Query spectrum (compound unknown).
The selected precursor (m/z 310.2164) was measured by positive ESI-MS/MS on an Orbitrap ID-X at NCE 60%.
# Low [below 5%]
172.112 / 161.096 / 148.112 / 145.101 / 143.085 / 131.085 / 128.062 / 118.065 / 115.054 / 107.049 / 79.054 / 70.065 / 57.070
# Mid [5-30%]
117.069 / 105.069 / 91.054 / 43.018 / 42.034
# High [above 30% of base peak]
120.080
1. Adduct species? [M+H]+
2. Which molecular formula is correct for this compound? C21H27NO
3. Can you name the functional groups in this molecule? alcohol; tertiary amine; benzene ring; piperidine
4. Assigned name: 1,3,4,5-tetramethyl-2,6-diphenylpiperidin-4-ol
5. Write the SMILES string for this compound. CC1C(c2ccccc2)N(C)C(c2ccccc2)C(C)C1(C)O
